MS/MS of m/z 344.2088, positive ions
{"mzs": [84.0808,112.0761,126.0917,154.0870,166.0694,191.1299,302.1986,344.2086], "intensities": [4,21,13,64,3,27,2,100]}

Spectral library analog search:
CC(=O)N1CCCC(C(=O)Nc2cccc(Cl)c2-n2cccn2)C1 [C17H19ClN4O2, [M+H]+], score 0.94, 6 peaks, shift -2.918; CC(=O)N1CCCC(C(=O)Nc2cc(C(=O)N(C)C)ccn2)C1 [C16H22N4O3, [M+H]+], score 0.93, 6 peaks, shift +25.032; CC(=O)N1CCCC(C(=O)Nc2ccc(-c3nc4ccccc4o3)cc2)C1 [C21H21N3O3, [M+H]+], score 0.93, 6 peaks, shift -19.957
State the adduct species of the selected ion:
[M+H]+
Based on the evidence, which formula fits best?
C18H25N5O2
Major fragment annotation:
191.1299 C10H15N4+, 126.0917 C7H12NO+, 112.0761 C6H10NO+, 84.0808 C5H10N+
Are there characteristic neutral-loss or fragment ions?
84.0808 = tetrahydropyridinium (piperidine type)
Output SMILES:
CCN(CC)c1ccc(-c2noc(C3CCCN(C(C)=O)C3)n2)cn1
MS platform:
Bruker timsTOF Pro 2
CE:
20 eV
CCS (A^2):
189.9
